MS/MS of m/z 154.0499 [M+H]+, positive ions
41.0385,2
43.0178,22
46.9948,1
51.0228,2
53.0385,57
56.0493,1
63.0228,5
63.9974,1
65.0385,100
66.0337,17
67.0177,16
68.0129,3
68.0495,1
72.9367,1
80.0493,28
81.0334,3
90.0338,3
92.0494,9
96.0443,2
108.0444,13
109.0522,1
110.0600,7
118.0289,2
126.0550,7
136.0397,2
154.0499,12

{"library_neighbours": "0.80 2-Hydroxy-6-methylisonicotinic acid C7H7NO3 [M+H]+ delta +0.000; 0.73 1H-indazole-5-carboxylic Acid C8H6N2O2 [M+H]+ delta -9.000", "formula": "C7H7NO3", "rdbe": "5", "name": "4-methyl-6-oxo-1,6-dihydropyridine-3-carboxylic acid", "smiles": "Cc1cc(=O)[nH]cc1C(=O)O", "instrument": "Orbitrap ID-X", "collision_energy": "NCE 60"}
